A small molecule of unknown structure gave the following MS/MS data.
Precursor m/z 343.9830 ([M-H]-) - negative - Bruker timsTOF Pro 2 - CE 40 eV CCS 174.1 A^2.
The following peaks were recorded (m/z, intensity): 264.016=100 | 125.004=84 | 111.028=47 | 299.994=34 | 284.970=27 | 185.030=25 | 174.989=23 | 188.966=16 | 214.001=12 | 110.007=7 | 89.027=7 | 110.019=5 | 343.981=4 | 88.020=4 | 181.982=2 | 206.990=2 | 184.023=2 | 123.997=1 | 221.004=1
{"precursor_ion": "C13H11ClNO4S2-", "fragments": "299.994 C12H11ClNO2S2-; 264.016 C12H10NO2S2-; 111.028 C6H7S-", "formula": "C13H12ClNO4S2", "smiles": "CCc1ccc(S(=O)(=O)Nc2ccc(Cl)c(C(=O)O)c2)s1"}
